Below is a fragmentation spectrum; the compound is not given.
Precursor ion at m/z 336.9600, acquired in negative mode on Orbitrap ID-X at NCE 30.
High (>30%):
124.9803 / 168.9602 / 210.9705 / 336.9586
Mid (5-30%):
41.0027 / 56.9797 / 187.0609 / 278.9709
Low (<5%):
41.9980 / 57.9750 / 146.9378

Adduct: [M-H]-. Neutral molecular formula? C14H8Cl2N2O2S. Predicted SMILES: O=C(Nc1nccs1)c1ccc(-c2ccc(Cl)cc2Cl)o1.
